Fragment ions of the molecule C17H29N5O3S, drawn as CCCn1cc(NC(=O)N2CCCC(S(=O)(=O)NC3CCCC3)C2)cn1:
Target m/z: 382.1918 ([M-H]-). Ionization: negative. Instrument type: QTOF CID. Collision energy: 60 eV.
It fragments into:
(63.964 17%) (O2S-)
(129.024 3%)
(130.033 3%) (C5H8NOS-)
(147.036 43%)
(148.044 100%) (C5H10NO2S-)
(163.054 2%) (C5H11N2O2S-)
(231.117 45%) (C10H19N2O2S-)
CCS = 193.2
